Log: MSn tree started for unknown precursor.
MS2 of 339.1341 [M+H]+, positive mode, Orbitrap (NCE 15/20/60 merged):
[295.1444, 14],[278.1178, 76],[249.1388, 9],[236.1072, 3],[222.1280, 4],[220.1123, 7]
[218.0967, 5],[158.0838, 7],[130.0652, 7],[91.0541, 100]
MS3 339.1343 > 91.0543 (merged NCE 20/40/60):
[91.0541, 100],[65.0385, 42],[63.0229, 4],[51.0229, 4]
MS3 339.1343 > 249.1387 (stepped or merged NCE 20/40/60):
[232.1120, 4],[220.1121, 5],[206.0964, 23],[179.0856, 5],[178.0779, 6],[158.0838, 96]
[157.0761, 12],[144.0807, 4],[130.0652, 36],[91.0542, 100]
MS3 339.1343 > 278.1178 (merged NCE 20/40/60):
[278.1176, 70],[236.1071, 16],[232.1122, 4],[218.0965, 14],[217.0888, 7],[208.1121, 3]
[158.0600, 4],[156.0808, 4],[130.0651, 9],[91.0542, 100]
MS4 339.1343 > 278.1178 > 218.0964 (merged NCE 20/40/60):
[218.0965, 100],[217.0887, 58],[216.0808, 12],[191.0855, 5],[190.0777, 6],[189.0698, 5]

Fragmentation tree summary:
C19H19N2O4+ -(C12H12N2O4)-> C7H7+
C19H19N2O4+ -(C2H2O4)-> C17H17N2+
C19H19N2O4+ -(CH3NO2)-> C18H16NO2+ -(C2H4O2)-> C16H12N+
Elemental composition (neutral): C19H18N2O4
Chemotaxonomic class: Organoheterocyclic compounds > Indoles and derivatives > Indolyl carboxylic acids and derivatives
Assigned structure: O=C(NC(Cc1c[nH]c2ccccc12)C(=O)O)OCc1ccccc1
